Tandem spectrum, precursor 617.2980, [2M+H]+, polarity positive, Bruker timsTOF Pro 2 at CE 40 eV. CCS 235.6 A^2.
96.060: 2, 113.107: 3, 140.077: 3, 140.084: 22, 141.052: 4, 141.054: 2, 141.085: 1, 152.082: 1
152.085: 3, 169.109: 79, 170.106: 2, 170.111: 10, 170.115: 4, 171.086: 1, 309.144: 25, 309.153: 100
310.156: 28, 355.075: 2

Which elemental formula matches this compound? C15H18F2N4O
The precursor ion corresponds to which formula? C30H37F4N8O2+
Groups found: secondary amine, benzene ring, aryl fluoride
Top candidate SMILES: CC(NCc1nnc2n1CCOCC2)c1ccc(F)cc1F
